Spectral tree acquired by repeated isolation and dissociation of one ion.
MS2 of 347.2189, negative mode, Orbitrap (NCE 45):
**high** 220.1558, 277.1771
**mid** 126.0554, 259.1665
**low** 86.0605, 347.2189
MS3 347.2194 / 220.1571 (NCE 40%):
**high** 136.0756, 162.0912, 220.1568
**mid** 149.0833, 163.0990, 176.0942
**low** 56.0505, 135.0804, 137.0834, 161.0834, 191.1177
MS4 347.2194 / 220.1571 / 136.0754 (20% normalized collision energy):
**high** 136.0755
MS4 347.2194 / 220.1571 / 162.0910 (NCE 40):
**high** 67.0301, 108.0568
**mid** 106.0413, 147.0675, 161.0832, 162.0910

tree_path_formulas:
C17H27N6O2-, minus C6H9NO2 gives C11H18N5-, minus C5H10N gives C6H8N4-
C17H27N6O2-, minus C6H9NO2 gives C11H18N5-, minus C3H8N gives C8H10N4-
Name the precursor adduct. [M-H]-. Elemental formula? C17H28N6O2. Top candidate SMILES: n1c(N2CCN(C)CC2)nc(C)c(NC(=O)CNC(=O)CCC)c1C.
